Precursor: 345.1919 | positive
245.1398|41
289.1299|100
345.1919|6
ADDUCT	[M+H]+
NEUTRAL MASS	344.1848
FORMULA	C18H24N4O3
NEUTRAL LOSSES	C4H8 (butene) to 289.1299; C5H8O2 (a Boc group, as isobutene + CO2) to 245.1398
SMILES	CC(C)(C)OC(=O)NCC(=O)N1CCC(n2cnc3ccccc32)C1
INSTRUMENT	Orbitrap ID-X
COLLISION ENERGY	20% (normalized)
